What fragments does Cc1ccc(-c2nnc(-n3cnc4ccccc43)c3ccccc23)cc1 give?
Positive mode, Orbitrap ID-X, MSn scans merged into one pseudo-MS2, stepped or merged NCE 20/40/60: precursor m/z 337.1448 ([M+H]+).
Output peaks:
65.0385 22
91.0541 58 C7H7+
94.0412 3
109.0646 8
119.0602 9 C7H7N2+
219.0917 27 C15H11N2+
230.0714 3 C15H8N3+
337.1445 100 C22H17N4+
